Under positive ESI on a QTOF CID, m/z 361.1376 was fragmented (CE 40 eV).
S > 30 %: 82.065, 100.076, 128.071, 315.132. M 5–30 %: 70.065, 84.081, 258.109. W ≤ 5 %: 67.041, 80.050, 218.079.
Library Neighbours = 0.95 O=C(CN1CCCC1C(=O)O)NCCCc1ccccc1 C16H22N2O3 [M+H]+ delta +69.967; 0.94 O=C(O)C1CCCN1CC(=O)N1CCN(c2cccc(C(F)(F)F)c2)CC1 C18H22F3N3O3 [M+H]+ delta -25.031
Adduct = [M+H]+
Neutral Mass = 360.1297
Formula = C16H19F3N2O4
Fragments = 128.071 C6H10NO2+, 100.076 C5H10NO+, 82.065 C5H8N+
Smiles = O=C(CN1CCCC1C(=O)O)NCCOc1ccc(C(F)(F)F)cc1
